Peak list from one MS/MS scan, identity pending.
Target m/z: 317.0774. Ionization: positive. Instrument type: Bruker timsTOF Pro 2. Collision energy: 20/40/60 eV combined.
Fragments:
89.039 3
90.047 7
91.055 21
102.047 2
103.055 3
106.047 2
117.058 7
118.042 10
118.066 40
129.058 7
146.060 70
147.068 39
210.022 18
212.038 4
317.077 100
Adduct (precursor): [M+H]+. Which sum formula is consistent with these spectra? C13H14F2N2O3S. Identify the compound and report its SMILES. c12ccc(S(=O)(=O)N3CC(F)C(F)C3)cc1C(=O)NCC2.
